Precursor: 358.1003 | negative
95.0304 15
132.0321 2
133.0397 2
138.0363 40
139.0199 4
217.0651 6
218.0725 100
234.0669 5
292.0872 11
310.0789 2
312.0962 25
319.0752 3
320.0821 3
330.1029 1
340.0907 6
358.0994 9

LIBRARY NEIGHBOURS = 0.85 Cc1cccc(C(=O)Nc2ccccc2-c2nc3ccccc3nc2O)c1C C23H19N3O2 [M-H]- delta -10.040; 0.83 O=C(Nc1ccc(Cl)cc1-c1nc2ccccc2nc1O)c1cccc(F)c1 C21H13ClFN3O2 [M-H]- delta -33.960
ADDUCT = [M-H]-
FORMULA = C21H14FN3O2
GROUPS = amide; benzene ring; aryl fluoride
SMILES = O=C(Nc1ccccc1-c1nc2ccccc2[nH]c1=O)c1cccc(F)c1
INSTRUMENT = Bruker timsTOF Pro 2
COLLISION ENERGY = 40 eV
CCS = 184.3
